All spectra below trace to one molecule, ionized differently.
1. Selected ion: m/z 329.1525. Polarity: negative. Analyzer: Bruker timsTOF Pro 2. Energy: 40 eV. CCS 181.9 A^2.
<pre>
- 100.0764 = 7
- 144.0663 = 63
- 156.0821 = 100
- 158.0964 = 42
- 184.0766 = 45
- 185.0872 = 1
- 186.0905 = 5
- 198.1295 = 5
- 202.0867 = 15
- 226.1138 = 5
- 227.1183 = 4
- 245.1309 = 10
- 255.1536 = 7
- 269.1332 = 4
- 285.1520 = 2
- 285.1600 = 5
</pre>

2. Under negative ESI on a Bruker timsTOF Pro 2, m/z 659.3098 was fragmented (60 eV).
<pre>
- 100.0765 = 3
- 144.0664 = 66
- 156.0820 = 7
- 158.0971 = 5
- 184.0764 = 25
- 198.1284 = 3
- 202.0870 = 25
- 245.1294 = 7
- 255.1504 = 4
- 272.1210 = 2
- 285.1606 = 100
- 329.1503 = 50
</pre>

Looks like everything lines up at 330.1598 from 329.1525 as [M-H]-; 330.1585 from 659.3098 as [2M-H]- neutral.
- Anyone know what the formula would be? C18H22N2O4
- Give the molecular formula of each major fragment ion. from the [M-H]- precursor, 245.1309 C14H17N2O2-, 184.0766 C12H10NO-, 158.0964 C11H12N-, 156.0821 C11H10N-, 144.0663 C6H10NO3-
- Structure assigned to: 2-{4-[2-(7-ethyl-1H-indol-3-yl)acetyl]morpholin-2-yl}acetic acid
- Predicted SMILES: CCc1cccc2c(CC(=O)N3CCOC(CC(=O)O)C3)c[nH]c12
